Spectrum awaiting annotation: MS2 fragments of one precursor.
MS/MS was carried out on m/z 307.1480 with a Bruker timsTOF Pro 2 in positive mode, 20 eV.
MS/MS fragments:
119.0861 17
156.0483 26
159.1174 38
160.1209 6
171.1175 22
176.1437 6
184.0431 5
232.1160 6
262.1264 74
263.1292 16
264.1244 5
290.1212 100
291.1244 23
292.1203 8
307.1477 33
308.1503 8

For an [M+H]+ ion, the uncharged species has mass 307.1480 - 1.0073 = 306.1407 Da.
Considering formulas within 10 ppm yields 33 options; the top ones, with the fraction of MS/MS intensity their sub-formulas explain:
C14H16F2N6 +0.9 ppm, 52%
C10H21F3N2O5 +1.5 ppm, 51%
C16H22N2O2S +1.7 ppm, 83%
C13H23FN2O3S -2.0 ppm, 46%
C13H20F2N2O4 +5.3 ppm, 56%
Best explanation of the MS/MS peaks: C16H22N2O2S (+1.7 ppm, RDBE 7).
The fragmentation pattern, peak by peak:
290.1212 C16H20NO2S+, loss of ammonia (H3N)
262.1264 C15H20NOS+, loss of formamide (or NH3 + CO) (CH3NO)
232.1160 C14H18NS+, loss of C2H5NO2
184.0431 C8H10NO2S+, loss of C8H13N
176.1437 C12H18N+, loss of C4H5NO2S
159.1174 C12H15+, loss of C4H8N2O2S
156.0483 C7H10NOS+, loss of C9H13NO
119.0861 C9H11+, loss of C7H12N2O2S
Structural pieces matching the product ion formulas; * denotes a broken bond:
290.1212 *C(=O)CSCC(=O)N1CCCC1c1ccc(C)c(C)c1
262.1264 *CSCC(=O)N1CCCC1c1ccc(C)c(C)c1
184.0431 *C(=O)CSCC(=O)N1CCCC1*
176.1437 *N1CCCC1c1ccc(C)c(C)c1
The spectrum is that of 2-({2-[2-(3,4-dimethylphenyl)pyrrolidin-1-yl]-2-oxoethyl}sulfanyl)acetamide, C16H22N2O2S, SMILES Cc1ccc(C2CCCN2C(=O)CSCC(N)=O)cc1C.
